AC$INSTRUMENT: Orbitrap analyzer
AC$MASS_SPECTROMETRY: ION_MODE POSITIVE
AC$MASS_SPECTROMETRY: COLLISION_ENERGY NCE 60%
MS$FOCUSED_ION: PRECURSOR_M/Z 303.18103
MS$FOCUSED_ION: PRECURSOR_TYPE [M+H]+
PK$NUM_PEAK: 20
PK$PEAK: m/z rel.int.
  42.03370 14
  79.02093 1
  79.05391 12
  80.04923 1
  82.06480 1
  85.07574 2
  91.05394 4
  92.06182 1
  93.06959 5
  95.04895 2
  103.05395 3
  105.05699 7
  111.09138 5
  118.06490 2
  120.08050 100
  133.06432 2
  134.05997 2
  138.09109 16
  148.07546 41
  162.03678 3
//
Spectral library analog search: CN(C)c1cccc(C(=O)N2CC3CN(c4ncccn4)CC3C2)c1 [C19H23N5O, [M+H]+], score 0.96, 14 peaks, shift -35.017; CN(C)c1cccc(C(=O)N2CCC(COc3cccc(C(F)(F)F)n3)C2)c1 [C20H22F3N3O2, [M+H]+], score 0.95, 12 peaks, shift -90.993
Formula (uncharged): C16H22N4O2
Precursor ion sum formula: C16H23N4O2+
Functional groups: amide; lactam; tertiary amine; aniline nitrogen; benzene ring; piperazine
Predicted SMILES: CN(C)c1cccc(C(=O)N2CC(N3CCNC(=O)C3)C2)c1
